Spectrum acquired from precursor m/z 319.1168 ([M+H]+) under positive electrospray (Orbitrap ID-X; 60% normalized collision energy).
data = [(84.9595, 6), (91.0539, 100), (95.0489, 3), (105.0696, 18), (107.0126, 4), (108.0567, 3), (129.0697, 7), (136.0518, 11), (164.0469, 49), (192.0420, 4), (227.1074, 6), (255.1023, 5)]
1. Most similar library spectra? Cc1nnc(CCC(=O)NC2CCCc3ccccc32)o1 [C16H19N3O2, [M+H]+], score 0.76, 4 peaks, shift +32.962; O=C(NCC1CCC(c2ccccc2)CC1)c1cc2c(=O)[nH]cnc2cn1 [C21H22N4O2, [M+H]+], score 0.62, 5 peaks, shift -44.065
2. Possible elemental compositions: C12H18F4O5 (+1.5 ppm), C17H18O6 (-2.6 ppm), C13H14F4N4O (-2.7 ppm), C13H20ClFN4S (+4.4 ppm), C10H23O9P (+4.9 ppm); 29 CHNOPSFCl formulas within 5 ppm
3. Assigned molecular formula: C17H18O6
4. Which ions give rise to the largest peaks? 255.1023 C16H15O3+; 227.1074 C15H15O2+; 192.0420 C10H8O4+; 164.0469 C9H8O3+; 136.0518 C8H8O2+; 107.0126 C6H3O2+; 105.0696 C8H9+; 91.0539 C7H7+
5. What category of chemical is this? Pyrans / Pyranones and derivatives
6. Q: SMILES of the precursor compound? O=c1cc(CCc2ccccc2)oc2c1C(O)C(O)C(O)C2O
7. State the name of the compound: Agarotetrol
8. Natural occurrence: Aquilaria sinensis, Aquilaria malaccensis
